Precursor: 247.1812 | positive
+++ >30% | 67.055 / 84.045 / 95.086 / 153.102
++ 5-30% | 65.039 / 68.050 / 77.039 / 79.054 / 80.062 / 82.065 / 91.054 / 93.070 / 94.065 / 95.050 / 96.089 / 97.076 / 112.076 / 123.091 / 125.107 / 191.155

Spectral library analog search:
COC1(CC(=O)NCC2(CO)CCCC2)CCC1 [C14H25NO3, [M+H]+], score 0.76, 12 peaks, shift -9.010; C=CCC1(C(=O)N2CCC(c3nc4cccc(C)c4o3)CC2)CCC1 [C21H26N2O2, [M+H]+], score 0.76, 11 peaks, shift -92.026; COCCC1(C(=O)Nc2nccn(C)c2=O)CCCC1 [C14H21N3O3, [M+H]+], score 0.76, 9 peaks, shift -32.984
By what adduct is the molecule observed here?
[M+H-H2O]+
Computed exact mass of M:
264.1838
Which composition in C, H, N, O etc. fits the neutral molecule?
C15H24N2O2
Precursor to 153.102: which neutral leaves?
C7H10
Putative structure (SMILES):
O=C(CC1CC2CCC1C2)NCCC1CCC(=O)N1
Name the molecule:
2-{bicyclo[2.2.1]heptan-2-yl}-N-{2-[(2S)-5-oxopyrrolidin-2-yl]ethyl}acetamide
MS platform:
Bruker timsTOF Pro 2
Which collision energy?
60 eV
CCS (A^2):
159.8
